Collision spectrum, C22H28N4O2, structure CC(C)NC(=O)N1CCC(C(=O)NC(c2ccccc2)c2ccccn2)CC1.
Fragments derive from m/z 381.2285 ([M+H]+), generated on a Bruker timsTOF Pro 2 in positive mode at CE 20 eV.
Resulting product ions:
# dominant, > 30 %
168.081 [C12H10N+] 322.156 [C19H20N3O2+] 381.229 [C22H29N4O2+]
# intermediate, 5–30 %
112.076 [C6H10NO+] 296.176 [C18H22N3O+]
# minor, ≤ 5 %
185.108 [C12H13N2+] 211.087 [C13H11N2O+]
CCS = 191.4
